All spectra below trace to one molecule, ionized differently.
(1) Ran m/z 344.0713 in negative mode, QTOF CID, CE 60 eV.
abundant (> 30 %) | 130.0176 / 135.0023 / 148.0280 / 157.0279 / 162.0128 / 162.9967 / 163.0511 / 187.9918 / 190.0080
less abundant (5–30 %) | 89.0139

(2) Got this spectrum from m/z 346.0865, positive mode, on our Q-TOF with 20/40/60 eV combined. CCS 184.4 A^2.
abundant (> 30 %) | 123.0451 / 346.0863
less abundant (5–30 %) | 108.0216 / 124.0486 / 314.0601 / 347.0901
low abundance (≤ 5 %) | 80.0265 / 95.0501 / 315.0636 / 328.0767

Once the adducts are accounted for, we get 345.0786 from 344.0713 as [M-H]-, 345.0792 from 346.0865 as [M+H]+.
Suggest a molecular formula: C16H15N3O4S
What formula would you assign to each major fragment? from the [M+H]+ precursor, 314.0601 C15H12N3O3S+, 123.0451 C7H7O2+
Write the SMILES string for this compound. C(=O)(Nc1nc(-c2c[nH]c(C(=O)OC)c2)cs1)c1ccoc1CC
